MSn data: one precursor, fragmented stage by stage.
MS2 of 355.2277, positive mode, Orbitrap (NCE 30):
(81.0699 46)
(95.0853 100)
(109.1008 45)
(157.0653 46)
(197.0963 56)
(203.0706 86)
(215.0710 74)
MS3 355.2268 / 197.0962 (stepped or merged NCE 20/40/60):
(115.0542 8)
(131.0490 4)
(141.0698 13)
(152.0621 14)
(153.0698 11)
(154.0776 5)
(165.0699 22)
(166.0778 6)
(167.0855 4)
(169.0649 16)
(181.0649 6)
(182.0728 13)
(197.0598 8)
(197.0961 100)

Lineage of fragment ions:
C23H31O3+, minus C9H18O2 gives C14H13O+
Anyone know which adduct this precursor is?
[M+H-2H2O]+
What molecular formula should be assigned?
C23H34O5
Likely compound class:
Benzene and substituted derivatives / Phenoxyacetic acid derivatives
Top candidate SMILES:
CCCCCC(O)CCC1C(O)CC2Cc3c(cccc3OCC(=O)O)CC21
Which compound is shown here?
Treprostinil
